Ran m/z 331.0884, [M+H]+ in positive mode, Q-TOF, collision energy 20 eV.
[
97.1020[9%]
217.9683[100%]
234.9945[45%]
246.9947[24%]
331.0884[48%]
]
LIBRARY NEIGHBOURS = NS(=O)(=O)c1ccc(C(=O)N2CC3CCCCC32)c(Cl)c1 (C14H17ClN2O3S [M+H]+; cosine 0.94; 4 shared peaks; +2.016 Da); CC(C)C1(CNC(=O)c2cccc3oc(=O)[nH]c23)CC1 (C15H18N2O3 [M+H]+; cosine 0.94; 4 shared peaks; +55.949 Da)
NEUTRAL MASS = 330.0805
CANDIDATE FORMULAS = C14H19ClN2O3S (+1.9 ppm), C13H24Cl2O3S (-3.6 ppm), C11H18Cl2F2N4O (-4.4 ppm), C14H22Cl2F2S (+7.2 ppm), C7H15F5N4O3S (+7.9 ppm); 85 CHNOPSFCl formulas within 10 ppm
FORMULA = C14H19ClN2O3S
FRAGMENTS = 246.9947 C8H8ClN2O3S+; 234.9945 C7H8ClN2O3S+; 217.9683 C7H5ClNO3S+
RDBE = 6
GROUPS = amide; sulfonamide; benzene ring; aryl chloride
SMILES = CC(C)C1(CNC(=O)c2ccc(S(N)(=O)=O)cc2Cl)CC1
